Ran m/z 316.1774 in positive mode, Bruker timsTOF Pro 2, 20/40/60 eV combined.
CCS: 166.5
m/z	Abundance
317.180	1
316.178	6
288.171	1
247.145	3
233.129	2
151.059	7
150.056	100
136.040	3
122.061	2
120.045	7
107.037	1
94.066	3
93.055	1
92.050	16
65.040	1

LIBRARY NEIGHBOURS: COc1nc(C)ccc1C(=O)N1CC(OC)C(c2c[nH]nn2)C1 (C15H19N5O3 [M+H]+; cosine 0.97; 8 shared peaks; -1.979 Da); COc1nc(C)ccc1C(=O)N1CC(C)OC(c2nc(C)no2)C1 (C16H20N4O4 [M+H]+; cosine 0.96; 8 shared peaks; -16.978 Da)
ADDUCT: [M+H]+
FORMULA: C16H21N5O2
PRECURSOR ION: C16H22N5O2+
FRAGMENTS: 150.056 C8H8NO2+; 136.040 C7H6NO2+; 120.045 C7H6NO+; 94.066 C6H8N+; 92.050 C6H6N+
SMILES: COc1nc(C)ccc1C(=O)N1CCCC(Cn2ccnn2)C1
NAME: 2-methoxy-6-methyl-3-{3-[(1H-1,2,3-triazol-1-yl)methyl]piperidine-1-carbonyl}pyridine
